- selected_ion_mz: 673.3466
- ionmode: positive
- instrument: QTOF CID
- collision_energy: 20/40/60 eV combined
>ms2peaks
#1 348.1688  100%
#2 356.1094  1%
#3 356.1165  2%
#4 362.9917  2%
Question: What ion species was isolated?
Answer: [2M+Na]+
Question: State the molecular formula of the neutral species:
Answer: C19H23N3O2
Question: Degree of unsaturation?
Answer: 10
